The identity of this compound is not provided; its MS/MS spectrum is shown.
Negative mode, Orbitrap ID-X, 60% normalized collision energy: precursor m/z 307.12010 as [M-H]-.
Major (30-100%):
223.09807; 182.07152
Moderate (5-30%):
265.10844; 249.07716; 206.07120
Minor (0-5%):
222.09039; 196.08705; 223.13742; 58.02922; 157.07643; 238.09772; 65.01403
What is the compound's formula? C17H16N4O2
In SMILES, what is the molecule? CC(=O)Nc1cc(NC(C)=O)cc(-c2nc3ccccc3[nH]2)c1
